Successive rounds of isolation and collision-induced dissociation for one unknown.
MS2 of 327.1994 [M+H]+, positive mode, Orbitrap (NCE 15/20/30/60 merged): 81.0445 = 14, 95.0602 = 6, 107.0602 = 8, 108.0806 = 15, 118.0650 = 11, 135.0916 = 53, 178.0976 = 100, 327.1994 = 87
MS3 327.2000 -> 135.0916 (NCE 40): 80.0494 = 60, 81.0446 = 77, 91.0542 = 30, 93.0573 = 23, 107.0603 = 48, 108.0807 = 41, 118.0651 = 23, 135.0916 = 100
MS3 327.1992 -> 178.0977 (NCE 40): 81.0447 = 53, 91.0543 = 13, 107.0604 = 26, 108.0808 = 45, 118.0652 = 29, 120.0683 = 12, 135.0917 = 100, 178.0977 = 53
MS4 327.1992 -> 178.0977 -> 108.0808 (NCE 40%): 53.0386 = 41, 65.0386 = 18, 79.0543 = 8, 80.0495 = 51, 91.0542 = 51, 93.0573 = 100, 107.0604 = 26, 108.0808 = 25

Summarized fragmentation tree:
C16H25F2N4O+ -(C8H14F2N2O)-> C8H11N2+
C16H25F2N4O+ -(C7H13F2N)-> C9H12N3O+ -(C2H2N2O)-> C7H10N+
formula	C16H24F2N4O
smiles	O=C(NCC1CCCCC1(F)F)N1CCC(c2cnc[nH]2)CC1
